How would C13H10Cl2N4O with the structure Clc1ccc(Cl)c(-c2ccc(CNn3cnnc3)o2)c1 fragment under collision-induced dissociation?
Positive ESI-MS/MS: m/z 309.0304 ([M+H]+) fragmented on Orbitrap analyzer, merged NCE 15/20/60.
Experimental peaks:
ABUNDANT [above 30% of base peak]:
239.9978 [C11H8Cl2NO+] 182.9763 [C9H5Cl2+] 162.0231 [C10H7Cl+]
LESS ABUNDANT [5-30%]:
177.0341 212.0030 [C10H8Cl2N+] 309.0308 [C13H11Cl2N4O+] 126.0463
LOW ABUNDANCE [below 5%]:
196.9920 [C10H7Cl2+] 189.0215 70.0398 [C2H4N3+]
